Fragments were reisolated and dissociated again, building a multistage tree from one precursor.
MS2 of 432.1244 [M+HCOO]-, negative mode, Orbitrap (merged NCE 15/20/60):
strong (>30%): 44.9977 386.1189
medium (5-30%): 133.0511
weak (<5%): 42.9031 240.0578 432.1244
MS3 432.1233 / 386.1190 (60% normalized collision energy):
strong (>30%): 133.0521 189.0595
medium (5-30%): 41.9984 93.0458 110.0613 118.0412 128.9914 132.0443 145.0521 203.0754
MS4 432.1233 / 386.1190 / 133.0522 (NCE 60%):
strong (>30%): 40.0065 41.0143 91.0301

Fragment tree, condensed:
C20H20ClFN5O3-, minus CH2O2 gives C19H18ClFN5O-, minus C13H13ClFNO gives C6H5N4-
{"formula": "C19H19ClFN5O", "smiles": "O=C(NCc1ccc(F)c(Cl)c1)C1CCN(c2nnc3ccccn23)CC1", "name": "N-[(3-CHLORO-4-FLUOROPHENYL)METHYL]-1-{[1,2,4]TRIAZOLO[4,3-A]PYRIDIN-3-YL}PIPERIDINE-4-CARBOXAMIDE"}
